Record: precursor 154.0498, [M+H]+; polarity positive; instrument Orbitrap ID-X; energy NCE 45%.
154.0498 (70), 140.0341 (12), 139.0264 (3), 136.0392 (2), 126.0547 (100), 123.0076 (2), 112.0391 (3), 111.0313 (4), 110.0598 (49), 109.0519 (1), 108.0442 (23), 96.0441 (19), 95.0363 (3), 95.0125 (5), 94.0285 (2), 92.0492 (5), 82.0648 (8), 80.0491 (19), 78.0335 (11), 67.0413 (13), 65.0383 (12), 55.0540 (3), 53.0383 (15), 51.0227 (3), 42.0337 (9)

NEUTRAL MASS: 153.0426
FORMULA: C7H7NO3
FRAGMENTS: 126.0547 C6H8NO2+, 110.0598 C6H8NO+, 108.0442 C6H6NO+
CLASS: Pyridines and derivatives / Pyridinecarboxylic acids and derivatives
SMILES: Cn1cc(C(=O)O)ccc1=O
